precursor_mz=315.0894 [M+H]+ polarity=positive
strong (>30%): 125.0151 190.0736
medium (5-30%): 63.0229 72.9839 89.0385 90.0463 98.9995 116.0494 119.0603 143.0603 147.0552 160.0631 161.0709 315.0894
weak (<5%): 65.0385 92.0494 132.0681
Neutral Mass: 314.0822
Candidate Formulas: C17H15ClN2O2 (-0.3 ppm), C8H16F5N2O3P (+0.8 ppm), C9H17Cl2FN6O (-1.2 ppm), C12H12F2N4O4 (-1.7 ppm), C10H15ClN8S (-2.4 ppm); 29 CHNOPSFCl formulas within 5 ppm
Formula: C17H15ClN2O2
Fragments: 190.0736 C10H10N2O2+, 161.0709 C9H9N2O+, 160.0631 C9H8N2O+, 147.0552 C8H7N2O+, 143.0603 C9H7N2+, 125.0151 C7H6Cl+, 90.0463 C7H6+, 89.0385 C7H5+
Smiles: COc1cc(N)c2nc(OCc3cccc(Cl)c3)ccc2c1
Name: 2-[(3-chlorobenzyl)oxy]-6-methoxy-8-quinolinylamine
Instrument: Orbitrap ID-X, MSn scans merged into one pseudo-MS2
Collision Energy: NCE 20/30/40/60 merged
